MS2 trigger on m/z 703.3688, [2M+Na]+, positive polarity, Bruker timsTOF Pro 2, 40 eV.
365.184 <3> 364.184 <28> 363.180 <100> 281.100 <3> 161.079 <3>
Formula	C19H24N4O2
